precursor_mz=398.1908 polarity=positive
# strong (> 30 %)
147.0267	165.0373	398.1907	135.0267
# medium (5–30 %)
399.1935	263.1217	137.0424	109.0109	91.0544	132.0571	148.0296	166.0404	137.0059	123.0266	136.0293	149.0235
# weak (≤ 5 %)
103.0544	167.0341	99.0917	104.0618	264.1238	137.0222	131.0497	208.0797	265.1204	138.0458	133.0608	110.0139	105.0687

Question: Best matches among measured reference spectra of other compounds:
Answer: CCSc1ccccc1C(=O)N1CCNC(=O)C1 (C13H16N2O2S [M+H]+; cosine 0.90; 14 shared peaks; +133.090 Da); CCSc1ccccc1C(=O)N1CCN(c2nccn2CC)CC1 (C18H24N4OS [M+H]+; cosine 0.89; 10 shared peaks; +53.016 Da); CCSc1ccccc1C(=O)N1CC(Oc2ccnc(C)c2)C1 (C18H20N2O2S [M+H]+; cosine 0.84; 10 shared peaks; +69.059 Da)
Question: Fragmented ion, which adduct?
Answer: [M+H]+
Question: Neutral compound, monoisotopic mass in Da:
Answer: 397.1824
Question: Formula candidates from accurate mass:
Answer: C27H24FNO (-1.7 ppm), C22H27N3O2S (+2.8 ppm), C24H28ClNO2 (+6.7 ppm), C14H26ClF2N7O2 (+7.7 ppm); 86 CHNOPSFCl formulas within 10 ppm
Question: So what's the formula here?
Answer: C22H27N3O2S
Question: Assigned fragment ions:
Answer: 263.1217 C14H19N2OS+; 165.0373 C9H9OS+; 147.0267 C9H7S+; 137.0424 C8H9S+; 135.0267 C8H7S+
Question: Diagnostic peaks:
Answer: 91.0544 = benzyl/tropylium
Question: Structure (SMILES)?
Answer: CCSc1ccccc1C(=O)N1CCN(CC(=O)NCc2ccccc2)CC1
Question: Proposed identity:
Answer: N-benzyl-2-{4-[2-(ethylsulfanyl)benzoyl]piperazin-1-yl}acetamide
Question: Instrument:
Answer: Bruker timsTOF Pro 2
Question: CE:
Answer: stepped 20/40/60 eV
Question: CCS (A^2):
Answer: 205.1
